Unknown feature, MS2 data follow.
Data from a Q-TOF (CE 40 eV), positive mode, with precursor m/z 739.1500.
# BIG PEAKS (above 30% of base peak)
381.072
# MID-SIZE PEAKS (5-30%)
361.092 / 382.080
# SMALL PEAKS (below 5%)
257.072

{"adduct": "[2M+Na]+", "formula": "C18H18N2O2S2", "smiles": "CC(Sc1ccc(O)cc1)C(=O)N(C)Cc1nc2ccccc2s1", "name": "N-[(1,3-benzothiazol-2-yl)methyl]-2-[(4-hydroxyphenyl)sulfanyl]-N-methylpropanamide"}
